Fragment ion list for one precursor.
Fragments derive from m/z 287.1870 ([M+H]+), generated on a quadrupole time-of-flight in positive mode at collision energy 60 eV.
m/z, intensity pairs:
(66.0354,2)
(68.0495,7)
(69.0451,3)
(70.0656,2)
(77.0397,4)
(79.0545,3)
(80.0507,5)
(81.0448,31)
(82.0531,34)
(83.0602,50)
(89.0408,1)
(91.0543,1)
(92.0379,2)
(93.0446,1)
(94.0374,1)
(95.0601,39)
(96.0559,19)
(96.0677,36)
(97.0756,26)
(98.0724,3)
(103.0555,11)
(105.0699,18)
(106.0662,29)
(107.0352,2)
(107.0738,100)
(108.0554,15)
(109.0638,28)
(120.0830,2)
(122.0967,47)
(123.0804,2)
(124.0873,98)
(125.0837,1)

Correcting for [M+H]+, the parent compound comes out at 287.1870 - 1.0073 = 286.1797 Da.
Within 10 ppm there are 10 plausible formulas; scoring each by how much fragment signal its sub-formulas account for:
C16H22N4O +1.3 ppm, 100%
C13H23FN4O2 -2.7 ppm, 98%
C14H27N2O2P -4.5 ppm, 72%
C15H27ClN2O -5.1 ppm, 63%
C9H19FN10 +6.7 ppm, 100%
Candidates C16H22N4O and C9H19FN10 explain the spectrum equally; C16H22N4O is correct (+1.3 ppm, RDBE 8).
Candidate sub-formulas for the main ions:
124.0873 C6H10N3+, loss of C10H13NO
122.0967 C8H12N+, loss of C8H11N3O
107.0738 C7H9N+, loss of C9H14N3O
95.0601 C5H7N2+, loss of C11H16N2O
83.0602 C4H7N2+, loss of C12H16N2O
82.0531 C4H6N2+, loss of C12H17N2O
81.0448 C4H5N2+, loss of C12H18N2O
Fragments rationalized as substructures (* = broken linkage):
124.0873 *C(C)Nc1cnn(C)c1
122.0967 *Nc1cccc(C)c1C
83.0602 *c1cnn(C)c1
82.0531 *c1cnn(C)c1
Correct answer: N(C(=O)CC(C)Nc1cnn(C)c1)c1cccc(C)c1C with formula C16H22N4O
